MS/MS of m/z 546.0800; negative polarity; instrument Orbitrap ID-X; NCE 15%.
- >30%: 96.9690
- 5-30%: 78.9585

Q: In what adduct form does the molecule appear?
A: [M-H]-
Q: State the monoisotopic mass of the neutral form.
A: 547.0891
Q: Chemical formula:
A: C23H20F2N5O5PS
Q: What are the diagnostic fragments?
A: 96.9690 = dihydrogen phosphate; 78.9585 = metaphosphate
Q: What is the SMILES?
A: CC(c1nc(-c2ccc(C#N)cc2)cs1)C(Cn1cncn1)(OCOP(=O)(O)O)c1ccc(F)cc1F
Q: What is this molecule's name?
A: Fosravuconazole
